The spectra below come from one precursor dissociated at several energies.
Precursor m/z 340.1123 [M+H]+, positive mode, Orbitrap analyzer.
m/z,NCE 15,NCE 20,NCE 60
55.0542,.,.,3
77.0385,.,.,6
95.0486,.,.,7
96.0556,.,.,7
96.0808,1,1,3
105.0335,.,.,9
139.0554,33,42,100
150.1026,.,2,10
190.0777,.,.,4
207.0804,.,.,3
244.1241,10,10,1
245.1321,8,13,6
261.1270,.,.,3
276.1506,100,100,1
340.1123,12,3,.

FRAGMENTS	139.0554 C8H8FO+
FORMULA	C15H18FN3O3S
NAME	3-[(3-fluoro-4-methoxyphenyl)methanesulfonyl]-5H,6H,7H,8H,9H-[1,2,4]triazolo[4,3-a]azepine
SMILES	COc1ccc(CS(=O)(=O)c2nnc3n2CCCCC3)cc1F
